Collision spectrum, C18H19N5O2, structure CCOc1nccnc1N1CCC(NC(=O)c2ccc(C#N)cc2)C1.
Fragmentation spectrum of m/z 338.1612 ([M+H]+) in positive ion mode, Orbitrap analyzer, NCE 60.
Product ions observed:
130.0285  100 [C8H4NO+]; 164.0818  59 [C8H10N3O+]; 124.0503  43 [C5H6N3O+]; 97.0393  18 [C4H5N2O+]; 130.0396  16 [C7H4N3+]; 152.0817  14 [C7H10N3O+]; 147.0551  11 [C8H7N2O+]; 108.0554  9 [C5H6N3+]
